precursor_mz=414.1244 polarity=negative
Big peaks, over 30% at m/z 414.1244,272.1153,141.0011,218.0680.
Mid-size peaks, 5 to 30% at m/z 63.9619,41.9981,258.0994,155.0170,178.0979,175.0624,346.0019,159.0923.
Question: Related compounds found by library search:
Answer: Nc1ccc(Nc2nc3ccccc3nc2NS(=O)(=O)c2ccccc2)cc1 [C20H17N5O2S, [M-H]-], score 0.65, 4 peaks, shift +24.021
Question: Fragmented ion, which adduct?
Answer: [M-H]-
Question: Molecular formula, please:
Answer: C19H21N5O4S
Question: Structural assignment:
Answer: CCC(CS(=O)(=O)c1ccccc1)NC(=O)c1cnn(-c2ccc(=O)[nH]n2)c1C
Question: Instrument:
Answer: Orbitrap ID-X
Question: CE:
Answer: NCE 20/45/60 merged
